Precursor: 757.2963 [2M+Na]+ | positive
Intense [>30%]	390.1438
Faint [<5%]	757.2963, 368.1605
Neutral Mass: 367.1532
Formula: C20H21N3O4
Instrument: Bruker timsTOF Pro 2
Collision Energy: 20 eV
Ccs: 260.8
